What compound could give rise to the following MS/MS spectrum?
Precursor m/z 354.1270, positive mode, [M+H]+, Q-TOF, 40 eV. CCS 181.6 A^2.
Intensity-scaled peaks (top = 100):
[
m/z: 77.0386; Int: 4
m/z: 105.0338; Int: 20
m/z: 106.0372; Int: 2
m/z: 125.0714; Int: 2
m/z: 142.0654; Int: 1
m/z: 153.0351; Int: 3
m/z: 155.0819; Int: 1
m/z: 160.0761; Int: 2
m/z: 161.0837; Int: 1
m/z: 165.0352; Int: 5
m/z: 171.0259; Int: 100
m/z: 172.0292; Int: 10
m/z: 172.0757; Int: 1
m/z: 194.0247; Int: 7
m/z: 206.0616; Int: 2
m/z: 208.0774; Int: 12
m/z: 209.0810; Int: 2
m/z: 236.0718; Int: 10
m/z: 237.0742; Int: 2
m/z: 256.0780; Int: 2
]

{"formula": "C16H17F2N3O4", "smiles": "CCc1nnc(C2CN(Cc3cccc4c3OC(F)(F)O4)CCO2)o1"}
